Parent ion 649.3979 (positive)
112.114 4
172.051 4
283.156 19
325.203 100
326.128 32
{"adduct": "[2M+H]+", "formula": "C19H24N4O", "precursor_ion": "C38H49N8O2+", "fragments": "325.203 C19H25N4O+; 283.156 C16H19N4O+; 172.051 C9H6N3O+", "smiles": "C=CCC1N(C(=O)c2cccc(-n3cncn3)c2)CCCC1(C)C", "instrument": "Bruker timsTOF Pro 2", "collision_energy": "40 eV", "ccs": "253.8"}
